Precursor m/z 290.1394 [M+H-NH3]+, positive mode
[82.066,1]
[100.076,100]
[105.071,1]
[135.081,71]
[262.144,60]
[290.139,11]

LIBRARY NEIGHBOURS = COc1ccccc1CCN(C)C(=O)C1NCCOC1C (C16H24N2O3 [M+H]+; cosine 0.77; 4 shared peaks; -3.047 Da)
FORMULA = C16H22N2O4
NEUTRAL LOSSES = CO (carbon monoxide) to 262.144
SMILES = COc1cccc(C(C)C(=O)N2CCOC(C)C2C(N)=O)c1
NAME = (2R,3S)-4-[2-(3-methoxyphenyl)propanoyl]-2-methylmorpholine-3-carboxamide
INSTRUMENT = Bruker timsTOF Pro 2
COLLISION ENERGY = 20 eV
CCS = 163.8
